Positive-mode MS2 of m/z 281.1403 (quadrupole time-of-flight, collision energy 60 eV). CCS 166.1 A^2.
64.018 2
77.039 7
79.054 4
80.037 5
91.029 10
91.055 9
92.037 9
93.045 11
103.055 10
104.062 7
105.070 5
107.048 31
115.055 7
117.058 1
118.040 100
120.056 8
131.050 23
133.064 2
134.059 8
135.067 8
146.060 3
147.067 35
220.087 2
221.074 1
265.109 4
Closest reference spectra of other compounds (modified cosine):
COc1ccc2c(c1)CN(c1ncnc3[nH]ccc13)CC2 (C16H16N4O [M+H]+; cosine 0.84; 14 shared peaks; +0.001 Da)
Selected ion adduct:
[M+H]+
Formulas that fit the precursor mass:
C13H25FOS2 (-0.2 ppm), C16H16N4O (+2.2 ppm), C16H24S2 (+3.9 ppm), C13H22F2O2S (+7.7 ppm), C12H22ClFN2O2 (-8.4 ppm); 19 CHNOPSFCl formulas within 10 ppm
Anyone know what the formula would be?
C16H16N4O
Putative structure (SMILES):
c1(OC)cccc2c1CCN(c1ncnc3[nH]ccc13)C2
